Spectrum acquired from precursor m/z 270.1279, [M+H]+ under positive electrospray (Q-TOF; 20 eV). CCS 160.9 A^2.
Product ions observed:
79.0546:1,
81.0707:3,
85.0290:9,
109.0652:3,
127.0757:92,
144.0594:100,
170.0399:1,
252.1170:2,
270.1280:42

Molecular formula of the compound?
C12H19N3O2S
Connectivity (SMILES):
CC(C)c1nnc(NC(=O)CCC2CCCO2)s1
